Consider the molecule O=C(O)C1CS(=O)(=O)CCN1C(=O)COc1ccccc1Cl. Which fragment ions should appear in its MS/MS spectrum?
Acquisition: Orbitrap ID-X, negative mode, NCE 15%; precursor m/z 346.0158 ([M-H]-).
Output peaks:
strong (>30%): 302.0254 [C12H13ClNO4S-] 210.0319 [C10H9ClNO2-]
medium (5-30%): 126.9952 [C6H4ClO-]
weak (<5%): 346.0152 [C13H13ClNO6S-] 174.0224 [C6H8NO3S-] 126.0191 [C5H4NO3-]
